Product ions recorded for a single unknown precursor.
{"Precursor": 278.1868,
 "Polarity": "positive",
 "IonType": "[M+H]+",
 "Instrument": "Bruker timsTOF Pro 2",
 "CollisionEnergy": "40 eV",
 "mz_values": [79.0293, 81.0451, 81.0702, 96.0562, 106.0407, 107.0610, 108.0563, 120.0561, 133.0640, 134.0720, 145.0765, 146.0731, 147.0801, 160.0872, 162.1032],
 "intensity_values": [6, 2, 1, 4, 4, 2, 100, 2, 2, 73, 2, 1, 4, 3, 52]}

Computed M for [M+H]+: 278.1868 - 1.0073 = 277.1795
Tolerance 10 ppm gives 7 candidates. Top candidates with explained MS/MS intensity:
C15H23N3O2 +1.8 ppm, 100%
C13H28NO3P -4.2 ppm, 98%
C14H28ClNO2 -4.8 ppm, 95%
C8H20FN9O +7.4 ppm, 97%
Going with C15H23N3O2 here - most fragments fit it, +1.8 ppm off, RDBE 6.
Breaking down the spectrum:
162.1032 C9H12N3+, loss of C6H12O2
160.0872 C9H10N3+, loss of C6H14O2
134.0720 C7H8N3+, loss of C8H16O2
108.0563 C5H6N3+, loss of C10H18O2
106.0407 C5H4N3+, loss of C10H20O2
96.0562 C4H6N3+, loss of C11H18O2
79.0293 C4H3N2+, loss of C11H21NO2
Substructures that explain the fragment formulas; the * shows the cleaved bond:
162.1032 *C1CCN(c2ncccn2)CC1
160.0872 *C1CCN(c2ncccn2)CC1
96.0562 *N(*)c1ncccn1
79.0293 *c1ncccn1
ID: c1cnc(N2CCC(OCC3CCCCO3)CC2)nc1  FORMULA: C15H23N3O2
